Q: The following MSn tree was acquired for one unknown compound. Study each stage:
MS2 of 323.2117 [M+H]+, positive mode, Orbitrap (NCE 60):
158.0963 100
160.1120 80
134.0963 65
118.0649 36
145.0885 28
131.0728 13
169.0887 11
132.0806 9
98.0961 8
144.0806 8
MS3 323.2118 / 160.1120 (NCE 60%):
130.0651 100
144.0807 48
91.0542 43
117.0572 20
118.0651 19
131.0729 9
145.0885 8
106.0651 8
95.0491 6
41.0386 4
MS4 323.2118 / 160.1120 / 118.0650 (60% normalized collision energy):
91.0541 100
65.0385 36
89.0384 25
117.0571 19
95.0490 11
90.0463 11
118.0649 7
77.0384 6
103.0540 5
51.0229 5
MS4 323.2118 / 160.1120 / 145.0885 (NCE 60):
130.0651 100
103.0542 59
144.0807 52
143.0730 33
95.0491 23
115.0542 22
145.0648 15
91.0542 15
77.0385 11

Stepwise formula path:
C21H27N2O+, minus C10H13NO gives C11H14N+, minus C3H6 gives C8H8N+
C21H27N2O+, minus C10H13NO gives C11H14N+, minus CH3 gives C10H11N+
formula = C21H26N2O
smiles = Cc1ccc(NCC(O)Cn2c(C)c(C)c3ccccc32)cc1C
